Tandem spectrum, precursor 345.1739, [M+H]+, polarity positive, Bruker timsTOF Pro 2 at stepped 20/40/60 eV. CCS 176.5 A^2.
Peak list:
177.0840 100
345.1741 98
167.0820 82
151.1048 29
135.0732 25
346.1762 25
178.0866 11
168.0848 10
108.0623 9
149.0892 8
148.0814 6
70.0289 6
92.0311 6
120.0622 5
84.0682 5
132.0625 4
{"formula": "C15H22F2N4O3", "smiles": "CC(C)(C)c1cc(NC(=O)C(=O)N2CCN(CC(F)F)CC2)no1", "name": "N-(5-tert-butyl-1,2-oxazol-3-yl)-2-[4-(2,2-difluoroethyl)piperazin-1-yl]-2-oxoacetamide"}
